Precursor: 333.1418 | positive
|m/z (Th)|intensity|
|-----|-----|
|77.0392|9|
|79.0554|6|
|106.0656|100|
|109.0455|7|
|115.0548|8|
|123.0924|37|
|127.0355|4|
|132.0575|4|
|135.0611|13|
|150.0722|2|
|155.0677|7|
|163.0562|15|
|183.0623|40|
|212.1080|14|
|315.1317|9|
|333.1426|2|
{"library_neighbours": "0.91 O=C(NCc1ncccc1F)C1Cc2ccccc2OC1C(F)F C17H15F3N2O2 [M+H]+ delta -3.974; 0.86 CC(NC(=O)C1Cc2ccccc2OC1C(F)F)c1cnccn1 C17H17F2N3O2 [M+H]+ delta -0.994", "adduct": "[M+H]+", "formula": "C18H18F2N2O2", "neutral_losses": "H2O (water) to 315.1317", "rdbe": "10", "smiles": "Cc1ccnc(CNC(=O)C2Cc3ccccc3OC2C(F)F)c1", "instrument": "Bruker timsTOF Pro 2", "collision_energy": "40 eV", "ccs": "175.1"}
